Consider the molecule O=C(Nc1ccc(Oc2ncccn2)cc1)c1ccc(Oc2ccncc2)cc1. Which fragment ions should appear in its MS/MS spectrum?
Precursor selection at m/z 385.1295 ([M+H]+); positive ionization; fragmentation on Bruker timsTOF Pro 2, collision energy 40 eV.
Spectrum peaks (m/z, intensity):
Large (30-100%): 171.0682 198.0557 [C12H8NO2+] 385.1298 [C22H17N4O3+] | Medium (5-30%): 342.1244 357.1355 [C21H17N4O2+] | Small (0-5%): 170.0606 [C11H8NO+]
